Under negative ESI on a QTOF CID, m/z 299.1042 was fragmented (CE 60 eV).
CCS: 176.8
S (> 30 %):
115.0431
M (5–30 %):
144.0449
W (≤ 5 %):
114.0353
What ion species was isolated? [M-H]-
Which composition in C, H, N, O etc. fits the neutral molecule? C16H16N2O4
Formula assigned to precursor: C16H15N2O4-
Does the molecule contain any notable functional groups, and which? carboxylic acid, amide, benzene ring
In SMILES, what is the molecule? CC(NC(=O)c1ccc(-c2cnco2)cc1)(C(=O)O)C1CC1
